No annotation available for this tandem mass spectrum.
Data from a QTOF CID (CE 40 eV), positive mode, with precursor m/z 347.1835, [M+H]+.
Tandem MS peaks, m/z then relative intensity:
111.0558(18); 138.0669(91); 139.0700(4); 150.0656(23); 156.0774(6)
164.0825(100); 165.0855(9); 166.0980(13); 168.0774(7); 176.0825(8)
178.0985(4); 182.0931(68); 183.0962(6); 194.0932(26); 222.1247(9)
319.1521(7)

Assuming [M+H]+, subtracting the adduct gives 347.1835 - 1.0073 = 346.1762 Da for the neutral.
Elemental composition C16H22N6O3 (+2.6 ppm, RDBE 9), picked from 49 formulas within 10 ppm.
Peak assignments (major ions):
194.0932 C9H12N3O2+, loss of C7H11N3O
182.0931 C8H12N3O2+, loss of C8H11N3O
164.0825 C8H10N3O+, loss of C8H13N3O2
150.0656 C7H8N3O+, loss of C9H15N3O2
138.0669 C6H8N3O+, loss of C10H15N3O2
Parts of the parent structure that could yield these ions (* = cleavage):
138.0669 *CNc1nccn(C)c1=O
What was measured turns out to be CCOc1cc(N2CCOC(CNc3nccn(C)c3=O)C2)ncn1, i.e. C16H22N6O3.
